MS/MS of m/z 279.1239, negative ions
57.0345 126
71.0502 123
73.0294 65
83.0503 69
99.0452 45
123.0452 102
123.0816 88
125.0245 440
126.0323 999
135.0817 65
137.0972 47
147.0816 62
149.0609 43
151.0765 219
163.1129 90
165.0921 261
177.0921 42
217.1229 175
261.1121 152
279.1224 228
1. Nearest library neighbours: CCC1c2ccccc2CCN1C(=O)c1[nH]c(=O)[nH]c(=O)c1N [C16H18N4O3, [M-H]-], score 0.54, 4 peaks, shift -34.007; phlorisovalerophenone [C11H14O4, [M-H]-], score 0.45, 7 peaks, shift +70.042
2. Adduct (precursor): [M-H]-
3. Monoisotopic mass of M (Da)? 280.1311
4. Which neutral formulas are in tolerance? C15H20O5 (+0.4 ppm), C13H22F2O2S (+1.1 ppm), C9H21N4O4P (+4.1 ppm); 11 CHNOPSFCl formulas within 5 ppm
5. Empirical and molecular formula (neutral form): C15H20O5
6. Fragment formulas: 261.1121 C15H17O4-; 217.1229 C14H17O2-
7. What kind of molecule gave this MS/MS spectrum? Prenol lipids / Terpene lactones
8. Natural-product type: Terpenoids; Sesquiterpenoids; Germacrane sesquiterpenoids
9. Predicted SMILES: CC1=C2CC3OC3(C)CCC3OC3(C)CC2(O)OC1=O
10. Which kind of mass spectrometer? Orbitrap ID-X
11. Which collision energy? NCE 20
